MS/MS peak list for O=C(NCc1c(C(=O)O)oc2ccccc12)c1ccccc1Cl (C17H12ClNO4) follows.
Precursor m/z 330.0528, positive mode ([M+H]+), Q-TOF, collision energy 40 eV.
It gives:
intense: 138.9949 [C7H4ClO+]
moderate: 175.0394 [C10H7O3+] 111.0001 [C6H4Cl+] 147.0446 [C9H7O2+] 91.0548 [C7H7+]
faint: 103.0548 [C8H7+] 131.0500 [C9H7O+]
CCS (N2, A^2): 171.3
